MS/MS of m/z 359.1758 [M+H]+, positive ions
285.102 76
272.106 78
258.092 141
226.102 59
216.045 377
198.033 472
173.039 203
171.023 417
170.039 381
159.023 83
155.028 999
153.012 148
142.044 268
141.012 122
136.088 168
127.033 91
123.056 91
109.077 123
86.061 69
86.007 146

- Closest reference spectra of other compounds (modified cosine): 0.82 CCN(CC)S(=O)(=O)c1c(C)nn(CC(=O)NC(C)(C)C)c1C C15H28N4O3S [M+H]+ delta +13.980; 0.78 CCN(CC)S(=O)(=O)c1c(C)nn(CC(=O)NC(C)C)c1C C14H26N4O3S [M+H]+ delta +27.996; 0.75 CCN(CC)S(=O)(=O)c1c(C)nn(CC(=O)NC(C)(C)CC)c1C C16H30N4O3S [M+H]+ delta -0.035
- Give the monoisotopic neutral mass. 358.1675
- Possible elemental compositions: C16H27F4O2P (+0.1 ppm), C15H26N4O4S (+2.9 ppm), C16H27FN4S2 (+6.7 ppm), C10H24F2N8O2S (-7.2 ppm); 65 CHNOPSFCl formulas within 10 ppm
- Formula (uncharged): C15H26N4O4S
- What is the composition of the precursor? C15H27N4O4S+
- The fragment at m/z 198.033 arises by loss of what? C8H19NO2
- Structure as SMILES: CCC(C)NC(=O)Cn1nc(C)c(S(=O)(=O)N2CCOCC2)c1C
- MS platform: Bruker timsTOF Pro 2
- Energy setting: 40 eV
- Collision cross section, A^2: 189.4
